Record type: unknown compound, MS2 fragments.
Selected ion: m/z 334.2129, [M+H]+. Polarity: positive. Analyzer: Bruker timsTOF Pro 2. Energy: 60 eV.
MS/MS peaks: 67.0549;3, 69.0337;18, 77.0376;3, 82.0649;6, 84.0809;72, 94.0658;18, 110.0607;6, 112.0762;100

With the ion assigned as [M+H]+, the free molecule has mass 334.2129 - 1.0073 = 333.2056.
Neutral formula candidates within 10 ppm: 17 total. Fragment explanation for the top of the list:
C11H27N9OS -0.9 ppm, 100%
C18H27N3O3 +1.1 ppm, 100%
C12H28N7O2P +4.2 ppm, 100%
C16H24FN7 -6.3 ppm, 100%
C14H23N9O +9.2 ppm, 100%
Fragment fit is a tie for C18H27N3O3 and C16H24FN7. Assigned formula C18H27N3O3 (+1.1 ppm, RDBE 7).
Fragment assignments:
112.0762 C6H10NO+, loss of C12H18N2O2
110.0607 C6H8NO+, loss of C12H20N2O2
94.0658 C6H8N+, loss of C12H20N2O3
84.0809 C5H10N+, loss of C13H18N2O3; tetrahydropyridinium (piperidine type)
82.0649 C5H8N+, loss of C13H20N2O3
77.0376 C6H5+, loss of C12H23N3O3
69.0337 C4H5O+, loss of C14H23N3O2
67.0549 C5H7+, loss of C13H21N3O3
Which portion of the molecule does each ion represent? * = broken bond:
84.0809 *C1CCN(*)CC1
82.0649 *C1CCN(*)CC1
69.0337 *C(=O)C1CC1
On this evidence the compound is 1-cyclopropanecarbonyl-N-[2-(dimethylamino)-2-(furan-2-yl)ethyl]piperidine-4-carboxamide (C18H27N3O3), SMILES CN(C)C(CNC(=O)C1CCN(C(=O)C2CC2)CC1)c1ccco1.
